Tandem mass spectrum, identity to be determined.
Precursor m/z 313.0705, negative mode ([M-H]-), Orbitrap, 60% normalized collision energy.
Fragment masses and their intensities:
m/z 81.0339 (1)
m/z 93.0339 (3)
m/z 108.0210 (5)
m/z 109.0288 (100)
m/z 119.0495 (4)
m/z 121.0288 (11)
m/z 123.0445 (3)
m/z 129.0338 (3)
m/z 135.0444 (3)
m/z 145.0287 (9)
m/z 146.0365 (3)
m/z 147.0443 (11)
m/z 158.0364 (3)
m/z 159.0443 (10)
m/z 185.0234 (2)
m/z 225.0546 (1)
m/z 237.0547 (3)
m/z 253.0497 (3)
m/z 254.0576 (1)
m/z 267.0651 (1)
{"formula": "C17H14O6", "smiles": "O=C(O)C=Cc1ccc(O)c(O)c1C=Cc1ccc(O)c(O)c1", "name": "salvianolic acid F", "main_family": "Lamiaceae"}
